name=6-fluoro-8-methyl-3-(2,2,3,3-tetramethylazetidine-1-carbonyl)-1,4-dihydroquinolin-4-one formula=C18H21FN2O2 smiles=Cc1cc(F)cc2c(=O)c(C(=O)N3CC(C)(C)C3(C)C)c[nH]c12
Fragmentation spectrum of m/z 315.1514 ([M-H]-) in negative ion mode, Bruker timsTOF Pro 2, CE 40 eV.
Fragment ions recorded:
abundant (30-100%) at m/z 175.0437 [C10H6FNO-] 176.0514 [C10H7FNO-] 189.0599.
less abundant (5-30%) at m/z 203.0388 [C11H6FNO2-] 259.0892 [C14H12FN2O2-] 232.0657 [C12H9FN2O2-] 231.0578 [C12H8FN2O2-] 315.1523 [C18H20FN2O2-].
Ion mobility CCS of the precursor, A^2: 178.9
